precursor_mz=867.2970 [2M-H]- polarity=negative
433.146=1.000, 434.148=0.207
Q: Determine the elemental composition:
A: C21H26N2O6S
Q: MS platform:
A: Bruker timsTOF Pro 2
Q: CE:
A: 40 eV
Q: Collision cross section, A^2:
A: 279.7
